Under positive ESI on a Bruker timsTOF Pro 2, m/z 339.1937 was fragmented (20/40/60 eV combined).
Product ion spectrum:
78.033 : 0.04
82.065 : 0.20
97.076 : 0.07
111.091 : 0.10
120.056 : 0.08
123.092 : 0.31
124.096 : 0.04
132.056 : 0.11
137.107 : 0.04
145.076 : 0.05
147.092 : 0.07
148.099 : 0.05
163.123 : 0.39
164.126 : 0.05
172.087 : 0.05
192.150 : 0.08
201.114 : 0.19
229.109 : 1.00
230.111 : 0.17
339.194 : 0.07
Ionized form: [M+H]+. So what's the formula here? C18H22N6O. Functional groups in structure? tertiary amine; pyridine; pyrrolidine; pyrazole. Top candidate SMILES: Cc1nn(C)c(C)c1C1CCCN1Cc1nc(-c2cccnc2)no1.
